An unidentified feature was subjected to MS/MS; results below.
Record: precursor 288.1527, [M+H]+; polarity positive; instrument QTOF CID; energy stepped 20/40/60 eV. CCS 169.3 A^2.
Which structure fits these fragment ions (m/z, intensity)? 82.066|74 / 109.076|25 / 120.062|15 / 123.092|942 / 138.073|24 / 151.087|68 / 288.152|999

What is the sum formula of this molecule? C13H19F2N3O2. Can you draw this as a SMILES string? Cc1nn(C)c(C)c1CC(=O)N1CCC(O)(C(F)F)C1.
